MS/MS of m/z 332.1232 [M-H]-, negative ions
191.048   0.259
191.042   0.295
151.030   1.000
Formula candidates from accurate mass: C16H22ClF2NO2 (-0.7 ppm), C14H18F3N3O3 (+1.4 ppm), C9H19ClF3N7O (+3.9 ppm); 52 CHNOPSFCl formulas within 10 ppm. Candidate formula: C14H18F3N3O3. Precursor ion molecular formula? C14H17F3N3O3-. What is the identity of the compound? 3-(4-methyloxan-4-yl)-1-[2-(2,2,2-trifluoroethoxy)pyridin-4-yl]urea. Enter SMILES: CC1(NC(=O)Nc2ccnc(OCC(F)(F)F)c2)CCOCC1. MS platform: Bruker timsTOF Pro 2. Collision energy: stepped 20/40/60 eV. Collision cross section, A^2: 198.6.
